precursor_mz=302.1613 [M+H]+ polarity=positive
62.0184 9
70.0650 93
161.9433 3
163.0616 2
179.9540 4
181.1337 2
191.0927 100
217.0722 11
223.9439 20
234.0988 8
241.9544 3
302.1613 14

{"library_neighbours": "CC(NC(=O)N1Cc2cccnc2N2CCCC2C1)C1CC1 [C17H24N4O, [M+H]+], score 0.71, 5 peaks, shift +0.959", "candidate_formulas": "C15H19N5O2 (+0.5 ppm), C12H20FN5O3 (-3.3 ppm), C14H23NO6 (+4.9 ppm); 12 CHNOPSFCl formulas within 5 ppm", "formula": "C15H19N5O2", "precursor_ion": "C15H20N5O2+", "fragments": "234.0988 C10H12N5O2+; 217.0722 C10H9N4O2+; 191.0927 C9H11N4O+; 70.0650 C4H8N+", "diagnostic_ions": "70.0650 = pyrrolinium (proline/pyrrolidine immonium)", "smiles": "N#Cc1nccnc1OC1CCN(C(=O)NC2CCCC2)C1", "instrument": "Orbitrap ID-X", "collision_energy": "20% (normalized)"}
